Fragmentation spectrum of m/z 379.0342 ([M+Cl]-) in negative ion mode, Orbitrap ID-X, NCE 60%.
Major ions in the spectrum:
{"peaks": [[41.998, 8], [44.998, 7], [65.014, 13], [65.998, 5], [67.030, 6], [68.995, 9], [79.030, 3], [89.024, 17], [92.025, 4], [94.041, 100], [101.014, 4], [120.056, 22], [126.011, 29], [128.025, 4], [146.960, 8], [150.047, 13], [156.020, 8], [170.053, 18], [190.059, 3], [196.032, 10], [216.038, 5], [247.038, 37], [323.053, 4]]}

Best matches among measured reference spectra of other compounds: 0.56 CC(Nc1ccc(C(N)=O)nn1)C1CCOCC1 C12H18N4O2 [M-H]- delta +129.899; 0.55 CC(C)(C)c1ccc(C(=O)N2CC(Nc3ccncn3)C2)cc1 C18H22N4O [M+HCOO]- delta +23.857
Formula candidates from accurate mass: C15H18FO4PS (+0.2 ppm), C14H12ClF3N4O (-1.1 ppm), C12H19F2O5PS (-3.2 ppm); 61 CHNOPSFCl formulas within 5 ppm
Molecular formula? C14H12ClF3N4O
Q: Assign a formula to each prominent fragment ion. 170.053 C7H6F2N3-, 150.047 C7H5FN3-, 120.056 C6H6N3-, 94.041 C4H4N3-, 65.014 C3HN2-
Motif-indicating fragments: 41.998 = cyanate
Which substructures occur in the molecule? amide; benzene ring; pyrazole; trifluoromethyl; aryl chloride
Candidate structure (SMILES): c1(Cl)ccc(NC(=O)c2cnn3c2NCCC3C(F)(F)F)cc1
Name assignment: N-(4-chlorophenyl)-7-(trifluoromethyl)-4H,5H,6H,7H-pyrazolo[1,5-a]pyrimidine-3-carboxamide
